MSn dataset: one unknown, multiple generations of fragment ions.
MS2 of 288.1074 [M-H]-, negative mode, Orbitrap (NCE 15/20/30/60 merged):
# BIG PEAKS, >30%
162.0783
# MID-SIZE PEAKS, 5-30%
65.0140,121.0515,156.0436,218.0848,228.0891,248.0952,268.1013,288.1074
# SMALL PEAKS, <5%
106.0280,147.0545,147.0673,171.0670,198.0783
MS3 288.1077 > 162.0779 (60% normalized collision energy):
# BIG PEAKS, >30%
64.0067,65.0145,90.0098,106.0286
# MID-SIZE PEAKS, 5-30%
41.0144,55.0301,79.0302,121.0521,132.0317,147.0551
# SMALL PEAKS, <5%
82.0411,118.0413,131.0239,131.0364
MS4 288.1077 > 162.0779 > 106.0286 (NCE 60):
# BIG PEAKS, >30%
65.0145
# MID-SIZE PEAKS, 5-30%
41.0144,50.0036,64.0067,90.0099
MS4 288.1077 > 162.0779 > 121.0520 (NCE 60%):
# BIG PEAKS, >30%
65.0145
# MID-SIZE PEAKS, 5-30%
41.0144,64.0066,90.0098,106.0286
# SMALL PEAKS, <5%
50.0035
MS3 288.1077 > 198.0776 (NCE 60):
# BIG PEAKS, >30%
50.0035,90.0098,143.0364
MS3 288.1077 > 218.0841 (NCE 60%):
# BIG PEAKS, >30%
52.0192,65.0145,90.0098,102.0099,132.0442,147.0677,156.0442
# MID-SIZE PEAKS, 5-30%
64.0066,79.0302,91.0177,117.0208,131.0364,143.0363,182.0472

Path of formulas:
C11H13F3N5O- -(C4H5F3O)-> C7H8N5- -(C2H3N)-> C5H5N4-
C11H13F3N5O- -(CH4F2O)-> C10H9FN5-
Q: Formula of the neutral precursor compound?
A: C11H14F3N5O
Q: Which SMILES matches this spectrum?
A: Cn1ncc2c(NC(CO)CC(F)(F)F)nc(C)nc21
